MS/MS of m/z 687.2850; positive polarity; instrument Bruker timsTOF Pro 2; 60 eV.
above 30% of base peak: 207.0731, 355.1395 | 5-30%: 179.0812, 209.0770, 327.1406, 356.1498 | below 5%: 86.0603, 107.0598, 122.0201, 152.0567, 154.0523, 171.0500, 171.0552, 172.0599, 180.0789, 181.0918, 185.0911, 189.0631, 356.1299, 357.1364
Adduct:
[2M+Na]+
Give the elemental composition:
C16H20N4O4
rdbe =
9
Which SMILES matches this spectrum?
CNC(=O)CCNC(=O)CCc1nc(-c2ccc(OC)cc2)no1
Can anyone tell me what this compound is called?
3-{3-[3-(4-methoxyphenyl)-1,2,4-oxadiazol-5-yl]propanamido}-N-methylpropanamide
